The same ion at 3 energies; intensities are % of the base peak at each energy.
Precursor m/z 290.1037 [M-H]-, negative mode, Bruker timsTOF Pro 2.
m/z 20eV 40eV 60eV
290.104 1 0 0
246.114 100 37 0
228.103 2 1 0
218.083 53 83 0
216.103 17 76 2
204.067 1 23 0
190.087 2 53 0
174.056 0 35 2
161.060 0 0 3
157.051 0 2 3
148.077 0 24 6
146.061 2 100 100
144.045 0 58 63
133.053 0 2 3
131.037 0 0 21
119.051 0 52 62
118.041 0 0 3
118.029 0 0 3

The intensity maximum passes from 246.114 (C14H16NO3-) at low energy to 146.061 (C9H8NO-) at high energy.
{"fragments": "246.114 C14H16NO3-, 218.083 C12H12NO3-, 216.103 C13H14NO2-, 204.067 C11H10NO3-, 190.087 C11H12NO2-, 174.056 C10H8NO2-, 148.077 C9H10NO-, 146.061 C9H8NO-", "formula": "C15H17NO5", "smiles": "O=C(NC(C(=O)O)c1ccc2c(c1)CCO2)C1CCCO1"}
